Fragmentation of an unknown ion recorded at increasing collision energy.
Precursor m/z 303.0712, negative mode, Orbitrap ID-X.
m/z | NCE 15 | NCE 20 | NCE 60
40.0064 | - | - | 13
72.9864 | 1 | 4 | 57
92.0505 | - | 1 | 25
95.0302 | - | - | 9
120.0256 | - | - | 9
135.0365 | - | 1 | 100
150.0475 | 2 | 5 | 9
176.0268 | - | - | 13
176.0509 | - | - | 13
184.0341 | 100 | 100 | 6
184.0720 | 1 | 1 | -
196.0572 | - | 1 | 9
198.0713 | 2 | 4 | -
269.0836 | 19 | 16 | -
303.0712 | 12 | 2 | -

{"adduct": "[M-H]-", "formula": "C14H13FN4OS", "smiles": "O=C(NNC(=S)Nc1ccc(F)cc1)Nc1ccccc1"}
